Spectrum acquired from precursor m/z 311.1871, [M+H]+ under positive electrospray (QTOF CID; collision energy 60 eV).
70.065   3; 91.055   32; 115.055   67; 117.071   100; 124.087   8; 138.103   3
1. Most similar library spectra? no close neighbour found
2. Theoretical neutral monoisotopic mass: 310.1794
3. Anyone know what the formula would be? C18H22N4O
4. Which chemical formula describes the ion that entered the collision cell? C18H23N4O+
5. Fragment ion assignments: 124.087 C6H10N3+; 117.071 C9H9+; 115.055 C9H7+; 91.055 C7H7+; 70.065 C4H8N+
6. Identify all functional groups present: amide, benzene ring
7. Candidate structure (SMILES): CC(C)c1nnc2n1CCN(C(=O)C1CCc3ccccc31)C2
